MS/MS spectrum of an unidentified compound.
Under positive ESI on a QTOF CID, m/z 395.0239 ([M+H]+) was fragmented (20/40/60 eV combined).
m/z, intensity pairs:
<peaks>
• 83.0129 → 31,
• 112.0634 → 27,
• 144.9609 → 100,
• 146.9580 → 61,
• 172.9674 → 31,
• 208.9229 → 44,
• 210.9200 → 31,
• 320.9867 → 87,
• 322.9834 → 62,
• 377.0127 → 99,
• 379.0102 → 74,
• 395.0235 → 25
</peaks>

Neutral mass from [M+H]+: 395.0239 - 1.0073 = 394.0166 Da.
Accurate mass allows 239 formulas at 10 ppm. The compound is C14H16Cl2N2O5S (+2.3 ppm, 7 rings plus double bonds).
Working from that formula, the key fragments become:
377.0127 C14H15Cl2N2O4S+, loss of water (H2O)
320.9867 C11H11Cl2N2O3S+, loss of C3H6O2
208.9229 C6H3Cl2O2S+, loss of C8H14N2O3
144.9609 C6H3Cl2+, loss of C8H14N2O5S
112.0634 C5H8N2O+, loss of C9H9Cl2O4S
83.0129 C4H3O2+, loss of C10H14Cl2N2O3S
Final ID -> CC(C(=O)O)C(=O)N1CCN(S(=O)(=O)c2cc(Cl)ccc2Cl)CC1 | C14H16Cl2N2O5S
